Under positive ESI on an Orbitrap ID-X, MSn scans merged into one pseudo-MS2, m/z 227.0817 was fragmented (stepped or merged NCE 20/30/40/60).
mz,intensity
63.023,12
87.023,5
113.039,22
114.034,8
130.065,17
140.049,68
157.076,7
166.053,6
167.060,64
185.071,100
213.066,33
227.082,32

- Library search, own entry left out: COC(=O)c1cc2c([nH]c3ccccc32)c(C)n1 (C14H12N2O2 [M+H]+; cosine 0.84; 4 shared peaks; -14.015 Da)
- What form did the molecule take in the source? [M+H]+
- Write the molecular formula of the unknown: C13H10N2O2
- Top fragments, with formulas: 213.066 C12H9N2O2+; 185.071 C11H9N2O+; 167.060 C11H7N2+
- Which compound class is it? Alkaloids and derivatives > Harmala alkaloids
- Compound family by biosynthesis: Alkaloids; Tryptophan alkaloids
- Compound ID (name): Methyl 9H-pyrido(3,4-b)indole-1-carboxylate
- Predicted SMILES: c1ccc2[nH]c3c(C(=O)OC)nccc3c2c1
- List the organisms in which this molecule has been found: Picrasma quassioides, Eurycoma longifolia, Ailanthus altissima and others
